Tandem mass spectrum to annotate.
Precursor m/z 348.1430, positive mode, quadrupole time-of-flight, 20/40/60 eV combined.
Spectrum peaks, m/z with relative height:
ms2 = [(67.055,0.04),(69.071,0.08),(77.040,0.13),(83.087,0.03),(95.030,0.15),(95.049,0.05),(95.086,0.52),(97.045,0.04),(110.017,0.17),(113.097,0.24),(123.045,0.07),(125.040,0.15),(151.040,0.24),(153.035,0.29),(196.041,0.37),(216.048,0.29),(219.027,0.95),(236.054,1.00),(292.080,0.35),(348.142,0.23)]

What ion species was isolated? [M+H]+
Q: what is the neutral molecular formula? C16H20F3NO4
Molecular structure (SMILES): COc1ccc(OC(F)(F)F)c(C(=O)NC2CCOC(C)(C)C2)c1
